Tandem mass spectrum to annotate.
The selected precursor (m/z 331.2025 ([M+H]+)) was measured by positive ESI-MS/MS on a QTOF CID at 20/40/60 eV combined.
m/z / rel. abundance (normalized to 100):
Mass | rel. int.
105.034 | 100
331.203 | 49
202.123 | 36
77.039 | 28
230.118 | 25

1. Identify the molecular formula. C19H26N2O3
2. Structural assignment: CCC1(O)CN(C(=O)C2(C)CCCN(C(=O)c3ccccc3)C2)C1
